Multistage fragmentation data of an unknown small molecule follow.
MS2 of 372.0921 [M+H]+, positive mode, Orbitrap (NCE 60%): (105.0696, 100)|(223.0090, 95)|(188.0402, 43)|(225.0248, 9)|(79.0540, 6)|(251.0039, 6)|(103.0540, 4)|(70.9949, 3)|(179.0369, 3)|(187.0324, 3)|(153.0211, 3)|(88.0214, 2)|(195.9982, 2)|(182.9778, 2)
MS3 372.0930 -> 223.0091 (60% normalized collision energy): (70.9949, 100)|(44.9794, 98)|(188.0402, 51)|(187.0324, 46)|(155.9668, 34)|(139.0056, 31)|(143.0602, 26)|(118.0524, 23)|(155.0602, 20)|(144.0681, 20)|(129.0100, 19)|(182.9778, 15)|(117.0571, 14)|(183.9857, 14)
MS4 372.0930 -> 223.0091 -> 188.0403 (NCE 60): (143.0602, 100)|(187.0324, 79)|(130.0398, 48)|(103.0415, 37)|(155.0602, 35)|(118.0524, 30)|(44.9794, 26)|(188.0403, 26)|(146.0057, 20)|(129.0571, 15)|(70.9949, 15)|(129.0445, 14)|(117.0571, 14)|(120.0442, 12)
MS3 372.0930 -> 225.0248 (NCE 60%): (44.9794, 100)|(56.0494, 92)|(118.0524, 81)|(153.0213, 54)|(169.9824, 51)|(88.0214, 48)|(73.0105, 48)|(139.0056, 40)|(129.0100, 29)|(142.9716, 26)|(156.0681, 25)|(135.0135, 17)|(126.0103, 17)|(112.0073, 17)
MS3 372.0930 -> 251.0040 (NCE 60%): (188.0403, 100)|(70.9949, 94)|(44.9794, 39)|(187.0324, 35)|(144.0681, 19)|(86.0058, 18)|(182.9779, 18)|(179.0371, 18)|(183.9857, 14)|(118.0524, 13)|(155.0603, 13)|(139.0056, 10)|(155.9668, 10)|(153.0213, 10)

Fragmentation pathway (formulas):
C19H19ClN3OS+ -(C9H11NO)-> C10H8ClN2S+ -(Cl)-> C10H8N2S+
C19H19ClN3OS+ -(C9H9NO)-> C10H10ClN2S+
C19H19ClN3OS+ -(C8H11N)-> C11H8ClN2OS+
Q: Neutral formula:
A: C19H18ClN3OS
Q: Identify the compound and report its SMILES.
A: O=C(Cc1csc(Nc2cccc(Cl)c2)n1)NCCc1ccccc1
